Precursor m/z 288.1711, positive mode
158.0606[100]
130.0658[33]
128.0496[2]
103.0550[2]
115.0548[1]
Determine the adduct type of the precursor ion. [M+H]+. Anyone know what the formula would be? C16H21N3O2. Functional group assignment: amide; tertiary amine; benzene ring; pyridine. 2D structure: CC(C)(C)N(CC(N)=O)Cc1cc2ccccc2[nH]c1=O. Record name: 2-{tert-butyl[(2-oxo-1,2-dihydroquinolin-3-yl)methyl]amino}acetamide. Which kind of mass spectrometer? Bruker timsTOF Pro 2. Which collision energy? 40 eV. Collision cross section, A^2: 165.8.
